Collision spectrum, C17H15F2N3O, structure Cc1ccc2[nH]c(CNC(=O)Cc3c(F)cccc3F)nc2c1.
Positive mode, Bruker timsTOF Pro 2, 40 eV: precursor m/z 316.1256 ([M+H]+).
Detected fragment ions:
m/z 118.0658 (6)
m/z 127.0359 (12)
m/z 145.0767 (100)
Collision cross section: 174.4
